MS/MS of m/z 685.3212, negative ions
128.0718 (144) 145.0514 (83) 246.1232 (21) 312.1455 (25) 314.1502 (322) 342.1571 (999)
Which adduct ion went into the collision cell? [2M-H]-. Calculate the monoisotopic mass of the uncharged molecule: 343.1644. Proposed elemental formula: C17H21N5O3. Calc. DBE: 10. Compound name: 3-methyl-1-[4-(5-phenyl-2H-1,2,3,4-tetrazol-2-yl)butanoyl]pyrrolidine-3-carboxylic acid. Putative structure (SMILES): CC1(C(=O)O)CCN(C(=O)CCCn2nnc(-c3ccccc3)n2)C1. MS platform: Bruker timsTOF Pro 2. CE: 20/40/60 eV combined. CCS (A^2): 258.3.
